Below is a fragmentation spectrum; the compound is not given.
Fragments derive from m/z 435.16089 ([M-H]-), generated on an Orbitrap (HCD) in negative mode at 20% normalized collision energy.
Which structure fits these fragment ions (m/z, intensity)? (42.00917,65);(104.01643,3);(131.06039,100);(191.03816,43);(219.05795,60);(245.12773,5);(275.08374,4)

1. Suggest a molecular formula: C22H24N6O2S
2. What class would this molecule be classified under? Azoles / Tetrazoles
3. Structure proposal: COc1ccc2c(CCNC(=O)C(C)Sc3nnnn3-c3cccc(C)c3)c[nH]c2c1
